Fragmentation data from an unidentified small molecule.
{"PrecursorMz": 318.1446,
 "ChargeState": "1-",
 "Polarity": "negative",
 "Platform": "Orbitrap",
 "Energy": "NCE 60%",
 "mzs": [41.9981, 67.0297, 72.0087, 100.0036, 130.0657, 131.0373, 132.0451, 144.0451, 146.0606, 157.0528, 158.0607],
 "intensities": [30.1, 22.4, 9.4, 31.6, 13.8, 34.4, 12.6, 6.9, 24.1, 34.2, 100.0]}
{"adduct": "[M-H]-", "neutral_mass": "319.1532", "precursor_ion": "C16H20N3O4-", "fragments": "158.0607 C10H8NO-; 157.0528 C10H7NO-; 131.0373 C8H5NO-; 100.0036 C3H2NO3-; 41.9981 CNO-", "diagnostic_ions": "41.9981 = cyanate", "formula": "C16H21N3O4", "rdbe": "8", "groups": "carboxylic acid; phenol; urea; benzene ring; indole", "smiles": "CC(C)N(C)C(=O)NC(Cc1c[nH]c2ccc(O)cc12)C(=O)O"}
